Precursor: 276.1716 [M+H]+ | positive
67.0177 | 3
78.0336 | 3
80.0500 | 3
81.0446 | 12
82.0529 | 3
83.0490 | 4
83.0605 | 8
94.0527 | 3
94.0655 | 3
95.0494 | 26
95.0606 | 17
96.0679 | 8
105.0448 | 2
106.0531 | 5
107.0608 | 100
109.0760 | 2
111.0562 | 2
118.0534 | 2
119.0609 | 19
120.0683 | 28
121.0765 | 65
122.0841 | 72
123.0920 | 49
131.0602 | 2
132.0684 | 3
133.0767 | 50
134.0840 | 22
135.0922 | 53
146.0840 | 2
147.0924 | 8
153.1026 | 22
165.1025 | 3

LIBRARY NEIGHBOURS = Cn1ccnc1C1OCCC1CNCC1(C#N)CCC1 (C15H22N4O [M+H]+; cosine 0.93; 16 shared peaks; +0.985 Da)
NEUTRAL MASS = 275.1634
CANDIDATE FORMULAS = C12H22FN3O3 (-0.7 ppm), C15H21N3O2 (+3.4 ppm), C10H19F2N7 (-9.7 ppm); 10 CHNOPSFCl formulas within 10 ppm
FORMULA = C15H21N3O2
NAME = 2-cyclobutylidene-N-{[(2R,3S)-2-(1-methyl-1H-imidazol-2-yl)oxolan-3-yl]methyl}acetamide
SMILES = Cn1ccnc1C1OCCC1CNC(=O)C=C1CCC1
INSTRUMENT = Bruker timsTOF Pro 2
COLLISION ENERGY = 60 eV
CCS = 165.4
